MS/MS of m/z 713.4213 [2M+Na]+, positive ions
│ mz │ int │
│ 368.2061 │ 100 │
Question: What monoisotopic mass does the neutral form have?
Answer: 345.2165
Question: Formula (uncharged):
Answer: C18H27N5O2
Question: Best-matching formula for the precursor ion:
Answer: C36H54N10NaO4+
Question: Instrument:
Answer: Bruker timsTOF Pro 2
Question: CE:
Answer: stepped 20/40/60 eV
Question: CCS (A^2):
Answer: 259.6
